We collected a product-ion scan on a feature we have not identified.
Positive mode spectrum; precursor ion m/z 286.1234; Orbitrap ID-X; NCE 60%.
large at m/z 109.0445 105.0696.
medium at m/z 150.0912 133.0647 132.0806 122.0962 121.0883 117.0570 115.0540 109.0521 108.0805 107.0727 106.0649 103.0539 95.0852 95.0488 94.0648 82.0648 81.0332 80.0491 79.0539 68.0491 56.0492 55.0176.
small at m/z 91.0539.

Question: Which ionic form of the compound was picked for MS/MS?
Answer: [M+H-H2O]+
Question: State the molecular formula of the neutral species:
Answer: C17H18FNO3
Question: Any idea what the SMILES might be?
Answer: O=C(Cc1ccc(F)cc1)NCC(O)(c1ccco1)C1CC1
